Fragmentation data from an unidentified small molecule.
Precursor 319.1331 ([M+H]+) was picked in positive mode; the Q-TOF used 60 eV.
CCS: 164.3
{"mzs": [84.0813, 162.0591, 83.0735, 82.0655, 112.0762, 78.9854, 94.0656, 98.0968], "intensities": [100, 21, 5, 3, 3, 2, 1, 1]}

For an [M+H]+ ion, the uncharged species has mass 319.1331 - 1.0073 = 318.1258 Da.
Mass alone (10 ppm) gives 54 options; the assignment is C13H22N2O5S, error +2.8 ppm, RDBE 4.
Formulas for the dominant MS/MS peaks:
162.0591 C6H12NO2S+, loss of C7H11NO3
84.0813 C5H10N+, loss of C8H13NO5S; tetrahydropyridinium (piperidine type)
83.0735 C5H9N+, loss of C8H14NO5S
82.0655 C5H8N+, loss of C8H15NO5S
Output: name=1-(1-methanesulfonylpiperidine-2-carbonyl)piperidine-3-carboxylic acid; formula=C13H22N2O5S; smiles=S(C)(=O)(=O)N1CCCCC1C(=O)N1CCCC(C(=O)O)C1
